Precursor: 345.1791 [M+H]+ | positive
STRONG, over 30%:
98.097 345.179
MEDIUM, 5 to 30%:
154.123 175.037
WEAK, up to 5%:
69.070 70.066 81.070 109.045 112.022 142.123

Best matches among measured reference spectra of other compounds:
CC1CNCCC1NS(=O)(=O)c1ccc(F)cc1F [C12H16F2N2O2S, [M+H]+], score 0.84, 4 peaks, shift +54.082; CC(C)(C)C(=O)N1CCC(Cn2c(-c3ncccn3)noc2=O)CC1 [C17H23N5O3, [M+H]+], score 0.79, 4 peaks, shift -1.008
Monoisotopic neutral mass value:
344.1712
Neutral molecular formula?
C17H23F3N2O2
Fragment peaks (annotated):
175.037 C8H6F3O+; 154.123 C9H16NO+; 98.097 C6H12N+
Give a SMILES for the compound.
CCC(=O)N1CCC(NCc2cccc(OC(F)(F)F)c2)C(C)C1
Q: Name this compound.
1-[3-methyl-4-({[3-(trifluoromethoxy)phenyl]methyl}amino)piperidin-1-yl]propan-1-one
Instrument:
Bruker timsTOF Pro 2
Which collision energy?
stepped 20/40/60 eV
CCS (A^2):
178.1
